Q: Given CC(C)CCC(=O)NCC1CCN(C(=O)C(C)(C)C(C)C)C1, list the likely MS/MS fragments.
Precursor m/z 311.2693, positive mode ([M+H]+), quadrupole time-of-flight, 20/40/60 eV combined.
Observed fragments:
+ (≤ 5 %)	213.1960 [C12H25N2O+]
++ (5–30 %)	81.0704 [C6H9+]; 82.0652 [C5H8N+]; 84.0808 [C5H10N+]; 101.1077 [C5H13N2+]; 112.1125 [C7H14N+]
+++ (> 30 %)	85.1013 [C6H13+]; 181.1706 [C11H21N2+]; 199.1811 [C11H23N2O+]; 311.2695 [C18H35N2O2+]
